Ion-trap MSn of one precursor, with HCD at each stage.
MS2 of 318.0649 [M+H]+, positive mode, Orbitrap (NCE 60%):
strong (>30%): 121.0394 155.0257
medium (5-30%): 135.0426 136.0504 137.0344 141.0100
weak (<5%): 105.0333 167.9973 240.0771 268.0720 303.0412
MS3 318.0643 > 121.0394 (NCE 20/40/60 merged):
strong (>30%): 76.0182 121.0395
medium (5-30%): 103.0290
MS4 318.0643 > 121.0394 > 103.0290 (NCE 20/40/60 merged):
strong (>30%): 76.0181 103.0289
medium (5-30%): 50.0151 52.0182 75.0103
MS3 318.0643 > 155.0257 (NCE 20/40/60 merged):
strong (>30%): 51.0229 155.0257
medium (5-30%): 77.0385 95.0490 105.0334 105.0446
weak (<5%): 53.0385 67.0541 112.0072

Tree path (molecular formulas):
C15H13ClN3O3+ -(C7H5N3O2)-> C8H8ClO+
1. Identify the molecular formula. C15H12ClN3O3
2. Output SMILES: n1oc(Cc2ccc(OC)c(Cl)c2)nc1-c1ccc(=O)[nH]c1
3. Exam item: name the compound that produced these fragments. 5-{5-[(3-CHLORO-4-METHOXYPHENYL)METHYL]-1,2,4-OXADIAZOL-3-YL}-1,2-DIHYDROPYRIDIN-2-ONE
